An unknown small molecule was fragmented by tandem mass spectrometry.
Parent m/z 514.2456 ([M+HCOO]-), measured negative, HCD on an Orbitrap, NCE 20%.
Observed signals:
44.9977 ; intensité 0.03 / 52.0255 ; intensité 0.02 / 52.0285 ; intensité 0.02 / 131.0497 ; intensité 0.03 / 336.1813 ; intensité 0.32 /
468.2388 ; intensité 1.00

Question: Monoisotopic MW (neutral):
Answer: 469.2478
Question: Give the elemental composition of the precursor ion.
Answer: C29H32N5O4-
Question: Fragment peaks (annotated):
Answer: 468.2388 C28H30N5O2-, 336.1813 C19H22N5O-, 131.0497 C9H7O-
Question: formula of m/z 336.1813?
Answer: C19H22N5O-
Question: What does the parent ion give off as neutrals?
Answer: CH2O2 (formic acid from the adduct) to 468.2388
Question: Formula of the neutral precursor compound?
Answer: C28H31N5O2
Question: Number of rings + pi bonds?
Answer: 16
Question: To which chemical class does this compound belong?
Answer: Organoheterocyclic compounds / Pyrrolopyrimidines
Question: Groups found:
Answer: lactam, phenol, tertiary amine, aniline nitrogen, benzene ring, pyrrolidine, pyrimidine
Question: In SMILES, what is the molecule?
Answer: CC1(C)C(=O)N(C2CCc3c(O)cccc32)c2nc(Nc3cccc(CN4CCCC4)c3)ncc21
